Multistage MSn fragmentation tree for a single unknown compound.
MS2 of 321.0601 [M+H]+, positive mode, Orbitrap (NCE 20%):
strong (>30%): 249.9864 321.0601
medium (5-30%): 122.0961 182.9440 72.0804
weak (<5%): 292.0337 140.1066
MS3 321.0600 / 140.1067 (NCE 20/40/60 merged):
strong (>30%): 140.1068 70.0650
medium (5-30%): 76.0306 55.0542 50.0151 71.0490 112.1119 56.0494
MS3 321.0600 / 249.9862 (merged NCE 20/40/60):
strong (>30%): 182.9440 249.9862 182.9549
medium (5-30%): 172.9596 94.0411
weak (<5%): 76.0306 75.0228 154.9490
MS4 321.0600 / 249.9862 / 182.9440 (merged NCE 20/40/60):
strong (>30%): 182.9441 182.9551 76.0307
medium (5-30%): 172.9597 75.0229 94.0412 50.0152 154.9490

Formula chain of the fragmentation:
C15H18BrN2O+, minus C4H9N gives C11H9BrNO+, minus C4H5N gives C7H4BrO+
Q: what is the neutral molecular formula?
C15H17BrN2O
SMILES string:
O=C(NCC#CCN1CCCC1)c1ccc(Br)cc1
